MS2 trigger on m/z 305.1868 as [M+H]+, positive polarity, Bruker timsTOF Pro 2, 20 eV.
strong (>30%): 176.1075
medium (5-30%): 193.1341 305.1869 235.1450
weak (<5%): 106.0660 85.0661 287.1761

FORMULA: C17H24N2O3
SMILES: N(Cc1cccc(NC(=O)C(C)C)c1)C(=O)C1CCOCC1
